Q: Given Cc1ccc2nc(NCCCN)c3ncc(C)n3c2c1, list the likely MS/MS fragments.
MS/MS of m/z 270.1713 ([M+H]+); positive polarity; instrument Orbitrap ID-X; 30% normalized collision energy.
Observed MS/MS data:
abundant: [253.1447]
less abundant: [213.1133	225.1135	270.1702]
